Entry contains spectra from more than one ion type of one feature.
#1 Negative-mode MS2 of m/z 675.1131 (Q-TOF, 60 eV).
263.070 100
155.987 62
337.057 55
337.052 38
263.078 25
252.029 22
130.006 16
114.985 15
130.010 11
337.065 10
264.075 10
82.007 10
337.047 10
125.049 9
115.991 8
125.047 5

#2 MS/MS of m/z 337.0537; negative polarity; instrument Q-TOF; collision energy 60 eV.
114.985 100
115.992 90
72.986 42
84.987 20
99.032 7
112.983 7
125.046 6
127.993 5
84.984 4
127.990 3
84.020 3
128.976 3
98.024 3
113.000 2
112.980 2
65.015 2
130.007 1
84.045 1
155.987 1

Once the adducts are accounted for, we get 338.0602 from 675.1131 as [2M-H]-, 338.0610 from 337.0537 as [M-H]-.
{"formula": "C14H15ClN4O2S", "fragments": "from the [M-H]- precursor, 127.993 C3H2N3OS-; 115.992 C2H2N3OS-; 84.020 C2H2N3O-", "name": "N-[3-(3-chlorophenyl)cyclobutyl]-2-[(5-oxo-4,5-dihydro-1H-1,2,4-triazol-3-yl)sulfanyl]acetamide", "smiles": "O=C(CSc1n[nH]c(=O)[nH]1)NC1CC(c2cccc(Cl)c2)C1"}
